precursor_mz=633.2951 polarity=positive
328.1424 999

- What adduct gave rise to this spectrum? [2M+Na]+
- Formula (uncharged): C19H19N3O
- Determine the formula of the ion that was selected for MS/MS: C38H38N6NaO2+
- Instrument: Bruker timsTOF Pro 2
- Collision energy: stepped 20/40/60 eV
- CCS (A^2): 261.5
